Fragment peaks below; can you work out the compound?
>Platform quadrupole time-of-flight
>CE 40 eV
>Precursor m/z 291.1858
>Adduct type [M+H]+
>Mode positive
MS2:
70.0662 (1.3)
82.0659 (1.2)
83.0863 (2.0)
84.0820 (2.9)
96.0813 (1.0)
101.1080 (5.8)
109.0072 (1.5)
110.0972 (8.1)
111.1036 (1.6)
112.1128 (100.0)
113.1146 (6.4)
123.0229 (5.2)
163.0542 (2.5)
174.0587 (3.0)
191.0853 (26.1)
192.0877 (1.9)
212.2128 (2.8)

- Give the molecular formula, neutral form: C12H26N4O2S
- Report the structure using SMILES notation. CN1CCN(CC2(C)CCN(S(N)(=O)=O)CC2)CC1
